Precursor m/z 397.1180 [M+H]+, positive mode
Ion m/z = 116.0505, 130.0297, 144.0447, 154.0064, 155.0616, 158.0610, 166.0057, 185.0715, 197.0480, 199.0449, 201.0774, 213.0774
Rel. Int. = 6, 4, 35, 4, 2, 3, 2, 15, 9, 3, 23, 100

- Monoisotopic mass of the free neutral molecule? 396.1102
- Molecular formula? C19H17ClN6O2
- Elemental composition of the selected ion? C19H18ClN6O2+
- Give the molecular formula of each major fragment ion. 213.0774 C11H9N4O+, 201.0774 C10H9N4O+, 144.0447 C9H6NO+
- Which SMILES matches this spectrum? CNC(=O)c1ccc(NCc2nnc3n(C)c(=O)c4ccccc4n23)cc1Cl
- Instrument: Bruker timsTOF Pro 2
- Which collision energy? 40 eV
- Collision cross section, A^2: 191.8
